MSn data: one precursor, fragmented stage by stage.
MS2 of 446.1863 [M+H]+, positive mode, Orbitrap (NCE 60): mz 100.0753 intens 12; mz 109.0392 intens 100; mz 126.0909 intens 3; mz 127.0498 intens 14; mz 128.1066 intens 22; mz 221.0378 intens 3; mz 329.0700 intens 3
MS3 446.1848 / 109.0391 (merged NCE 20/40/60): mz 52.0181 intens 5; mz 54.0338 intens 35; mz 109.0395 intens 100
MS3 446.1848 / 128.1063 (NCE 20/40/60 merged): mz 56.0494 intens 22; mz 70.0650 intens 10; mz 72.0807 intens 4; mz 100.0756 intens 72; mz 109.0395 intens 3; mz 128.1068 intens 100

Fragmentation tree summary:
C21H28N5O4S+, minus C16H23N3O3S gives C5H5N2O+
C21H28N5O4S+, minus C14H14N4O3S gives C7H14NO+
Formula: C21H27N5O4S
Smiles: COc1ccc(OC)c2sc(N(CCCN3CCOCC3)C(=O)c3ccn(C)n3)nc12
